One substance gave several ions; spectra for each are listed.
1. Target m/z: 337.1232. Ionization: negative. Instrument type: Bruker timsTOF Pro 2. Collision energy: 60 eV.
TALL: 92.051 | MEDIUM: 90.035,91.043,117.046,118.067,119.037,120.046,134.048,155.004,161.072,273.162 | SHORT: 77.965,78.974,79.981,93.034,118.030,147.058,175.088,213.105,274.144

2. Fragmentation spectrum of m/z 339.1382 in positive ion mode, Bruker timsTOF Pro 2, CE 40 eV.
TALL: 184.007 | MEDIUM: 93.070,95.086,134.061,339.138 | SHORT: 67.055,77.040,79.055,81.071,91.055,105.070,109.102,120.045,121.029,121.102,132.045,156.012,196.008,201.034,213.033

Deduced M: 338.1305 from 337.1232 as [M-H]-; 338.1309 from 339.1382 as [M+H]+.
1. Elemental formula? C16H22N2O4S
2. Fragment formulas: from the [M-H]- precursor, 155.004 C6H5NO2S-, 120.046 C7H6NO-, 119.037 C7H5NO-, 92.051 C6H6N-, 90.035 C6H4N-
3. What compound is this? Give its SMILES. CC1N(C(=O)c2ccc(S(N)(=O)=O)cc2)CCC12CCOCC2
4. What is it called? 4-{1-methyl-8-oxa-2-azaspiro[4.5]decane-2-carbonyl}benzene-1-sulfonamide
